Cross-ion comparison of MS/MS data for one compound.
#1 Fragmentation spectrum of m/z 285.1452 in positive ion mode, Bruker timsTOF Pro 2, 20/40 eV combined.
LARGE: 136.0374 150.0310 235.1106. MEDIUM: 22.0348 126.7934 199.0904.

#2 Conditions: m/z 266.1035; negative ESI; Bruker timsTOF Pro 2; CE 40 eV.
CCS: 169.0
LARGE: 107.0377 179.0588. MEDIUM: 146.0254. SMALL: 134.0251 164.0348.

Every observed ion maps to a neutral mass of 267.1114 from 285.1452 as [M+NH4]+; 267.1108 from 266.1035 as [M-H]-.
Assigned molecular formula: C13H17NO5
Assign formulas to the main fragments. from the [M+NH4]+ precursor, 136.0374 C7H6NO2+
Structure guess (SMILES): COCC(=O)Nc1cc(C(=O)O)ccc1OC(C)C
